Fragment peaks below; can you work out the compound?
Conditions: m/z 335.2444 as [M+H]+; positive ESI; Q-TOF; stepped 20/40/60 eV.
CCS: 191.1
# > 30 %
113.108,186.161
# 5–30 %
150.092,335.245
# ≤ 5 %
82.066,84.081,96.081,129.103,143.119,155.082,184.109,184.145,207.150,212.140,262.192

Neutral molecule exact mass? 334.2369. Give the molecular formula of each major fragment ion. 186.161 C9H20N3O+; 150.092 C9H12NO+; 113.108 C6H13N2+. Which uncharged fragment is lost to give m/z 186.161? C9H11NO. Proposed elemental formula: C18H30N4O2. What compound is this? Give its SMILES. O=C(c1cc(CC(C)C)c[nH]1)N1CCCN(CC(=O)NCC)CC1. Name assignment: N-ethyl-2-{4-[4-(2-methylpropyl)-1H-pyrrole-2-carbonyl]-1,4-diazepan-1-yl}acetamide.
